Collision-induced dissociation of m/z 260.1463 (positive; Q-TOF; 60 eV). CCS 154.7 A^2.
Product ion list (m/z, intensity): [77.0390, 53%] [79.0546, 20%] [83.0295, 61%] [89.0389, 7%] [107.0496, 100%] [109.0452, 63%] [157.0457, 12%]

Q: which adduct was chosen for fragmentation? [M+H]+
Which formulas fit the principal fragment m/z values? 109.0452 C7H6F+, 107.0496 C7H7O+, 77.0390 C6H5+
How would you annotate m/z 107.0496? C7H7O+
What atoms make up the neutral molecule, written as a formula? C13H19F2NO2
How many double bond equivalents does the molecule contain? 4
Groups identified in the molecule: alcohol, tertiary amine, benzene ring
Annotated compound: 2-({[3-(difluoromethoxy)phenyl]methyl}(propan-2-yl)amino)ethan-1-ol
Report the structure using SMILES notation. CC(C)N(CCO)Cc1cccc(OC(F)F)c1
